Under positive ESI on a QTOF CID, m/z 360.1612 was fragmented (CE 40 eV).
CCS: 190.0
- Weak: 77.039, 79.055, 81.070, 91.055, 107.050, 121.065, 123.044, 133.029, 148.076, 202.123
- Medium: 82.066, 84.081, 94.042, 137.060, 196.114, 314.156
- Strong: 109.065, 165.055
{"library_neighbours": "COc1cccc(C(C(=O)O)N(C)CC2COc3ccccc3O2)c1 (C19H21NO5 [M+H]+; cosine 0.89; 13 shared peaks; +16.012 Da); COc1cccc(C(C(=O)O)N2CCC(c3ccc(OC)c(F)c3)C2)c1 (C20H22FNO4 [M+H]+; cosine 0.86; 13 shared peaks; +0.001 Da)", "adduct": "[M+H]+", "candidate_formulas": "C14H30ClNO5S (+1.7 ppm), C20H22FNO4 (+1.8 ppm), C15H32Cl2NO2P (-2.4 ppm), C10H23F2N7O3S (-3.3 ppm), C11H27FN5O3PS (-4.7 ppm); 64 CHNOPSFCl formulas within 10 ppm", "formula": "C20H22FNO4", "fragments": "165.055 C9H9O3+; 137.060 C8H9O2+; 109.065 C7H9O+", "smiles": "COc1cccc(C(C(=O)O)N2CCC(Oc3cccc(F)c3)CC2)c1"}
